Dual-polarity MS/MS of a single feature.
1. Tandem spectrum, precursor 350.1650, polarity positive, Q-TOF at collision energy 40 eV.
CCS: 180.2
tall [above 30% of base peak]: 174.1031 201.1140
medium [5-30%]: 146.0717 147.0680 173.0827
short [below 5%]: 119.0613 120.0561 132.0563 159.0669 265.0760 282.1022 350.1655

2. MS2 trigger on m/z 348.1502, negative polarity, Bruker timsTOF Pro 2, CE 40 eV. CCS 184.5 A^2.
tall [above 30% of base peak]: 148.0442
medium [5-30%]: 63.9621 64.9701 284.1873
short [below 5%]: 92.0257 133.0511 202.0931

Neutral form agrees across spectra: 349.1577 from 350.1650 as [M+H]+; 349.1575 from 348.1502 as [M-H]-.
formula	C16H23N5O2S
fragments	from the [M+H]+ precursor, 201.1140 C11H13N4+; 174.1031 C10H12N3+; 173.0827 C9H9N4+; 147.0680 C7H7N4+; 146.0717 C8H8N3+
smiles	O=S(=O)(NC1CCCC1)C1CCCN(c2nccn3cncc23)C1
